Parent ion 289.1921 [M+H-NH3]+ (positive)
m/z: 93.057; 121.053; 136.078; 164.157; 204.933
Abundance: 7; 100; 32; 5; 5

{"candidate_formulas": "C10H27N9S (+1.2 ppm), C17H27N3O2 (+3.4 ppm), C12H28ClN7 (+6.2 ppm), C12H25F2N7 (-8.4 ppm); 10 CHNOPSFCl formulas within 10 ppm", "formula": "C17H27N3O2", "precursor_ion": "C17H25N2O2+", "fragments": "136.078 C8H10NO+; 121.053 C7H7NO+; 93.057 C6H7N+", "smiles": "CC(C)c1[nH]ccc1C(=O)NC(CC(N)=O)C1CCCCC1", "instrument": "Bruker timsTOF Pro 2", "collision_energy": "60 eV", "ccs": "171.6"}
